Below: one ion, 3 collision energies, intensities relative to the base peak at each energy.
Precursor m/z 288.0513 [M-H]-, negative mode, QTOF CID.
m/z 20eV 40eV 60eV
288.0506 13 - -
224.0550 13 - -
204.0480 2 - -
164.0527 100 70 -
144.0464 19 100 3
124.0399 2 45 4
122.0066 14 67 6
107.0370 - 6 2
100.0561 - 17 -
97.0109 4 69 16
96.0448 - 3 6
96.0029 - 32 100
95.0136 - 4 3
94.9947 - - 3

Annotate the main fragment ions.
224.0550 C11H11FNOS-; 164.0527 C6H8F2NO2-; 144.0464 C6H7FNO2-; 124.0399 C6H6NO2-; 122.0066 C6H4NS-; 100.0561 C5H7FN-
State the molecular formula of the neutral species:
C12H13F2NO3S
SMILES:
O=C(O)C1CN(C(=O)Cc2cccs2)CC1C(F)F
